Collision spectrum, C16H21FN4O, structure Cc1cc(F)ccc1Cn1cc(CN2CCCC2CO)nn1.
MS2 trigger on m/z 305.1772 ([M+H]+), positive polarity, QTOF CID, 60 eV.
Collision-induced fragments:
**Large (30-100%)** 103.0549	123.0612 [C8H8F+]
**Medium (5-30%)** 77.0397	97.0454 [C6H6F+]	101.0393	109.0453 [C7H6F+]	114.0918 [C6H12NO+]
**Small (0-5%)** 83.0302	121.0458 [C8H6F+]	133.0460	161.0636	174.0719
